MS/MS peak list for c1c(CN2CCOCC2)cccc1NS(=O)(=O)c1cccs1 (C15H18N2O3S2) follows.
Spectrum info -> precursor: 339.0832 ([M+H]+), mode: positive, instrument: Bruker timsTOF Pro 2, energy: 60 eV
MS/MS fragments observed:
115.055 242
127.055 274
128.063 411
143.074 311
154.066 999
171.027 236
173.030 235
186.038 349
Collision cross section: 174.0
